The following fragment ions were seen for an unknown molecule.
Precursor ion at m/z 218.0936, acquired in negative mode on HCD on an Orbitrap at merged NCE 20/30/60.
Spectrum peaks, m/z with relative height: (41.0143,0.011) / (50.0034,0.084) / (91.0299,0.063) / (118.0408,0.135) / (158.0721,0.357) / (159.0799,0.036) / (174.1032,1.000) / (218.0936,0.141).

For [M-H]- the neutral molecule weighs 218.0936 + 1.0073 = 219.1009.
3 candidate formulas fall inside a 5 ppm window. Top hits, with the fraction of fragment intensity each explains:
C11H13N3O2 +0.5 ppm, 100%
C6H14ClN7 +4.4 ppm, 6%
C8H14FN3O3 -4.8 ppm, 6%
m/z 174.1032 cannot arise from C6H14ClN7, but from C11H13N3O2 it is readily C10H12N3-.
Best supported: C11H13N3O2, mass error +0.5 ppm, RDBE 7.
Subformula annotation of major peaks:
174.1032 C10H12N3-, loss of carbon dioxide (CO2)
159.0799 C9H9N3-, loss of C2H3O2
158.0721 C9H8N3-, loss of C2H4O2
118.0408 C6H4N3-, loss of C5H8O2
Annotation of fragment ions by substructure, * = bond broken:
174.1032 *c1ccc2nnc(C(C)(C)C)n2c1
118.0408 *c1ccc2nnc(*)n2c1
Hence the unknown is n12cc(C(=O)O)ccc1nnc2C(C)(C)C, corresponding to C11H13N3O2.
